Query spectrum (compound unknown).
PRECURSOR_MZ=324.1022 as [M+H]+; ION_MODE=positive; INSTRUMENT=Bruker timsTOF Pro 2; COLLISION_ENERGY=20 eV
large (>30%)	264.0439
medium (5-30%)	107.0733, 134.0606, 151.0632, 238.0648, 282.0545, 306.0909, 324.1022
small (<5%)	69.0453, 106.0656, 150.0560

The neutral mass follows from [M+H]+ as 324.1022 - 1.0073 = 323.0949 Da.
formula_candidates=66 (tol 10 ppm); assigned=C14H17N3O4S; error=+2.9 ppm; rdbe=8
Given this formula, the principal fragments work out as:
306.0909 C14H16N3O3S+, loss of water (H2O)
282.0545 C11H12N3O4S+, loss of propene (C3H6)
264.0439 C11H10N3O3S+, loss of C3H8O
134.0606 C8H8NO+, loss of C6H10N2O3S
107.0733 C7H9N+, loss of C7H9N2O4S
Fragment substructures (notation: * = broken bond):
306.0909 *C(=O)c1ccc(NS(=O)(=O)c2cnn(C(C)C)c2)cc1C
282.0545 *n1cc(S(=O)(=O)Nc2ccc(C(=O)O)c(C)c2)cn1
264.0439 *C(=O)c1ccc(NS(=O)(=O)c2cnn(*)c2)cc1C
134.0606 *Nc1ccc(C(*)=O)c(C)c1
Output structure OC(=O)c1ccc(NS(=O)(=O)c2cnn(C(C)C)c2)cc1C, formula C14H17N3O4S.
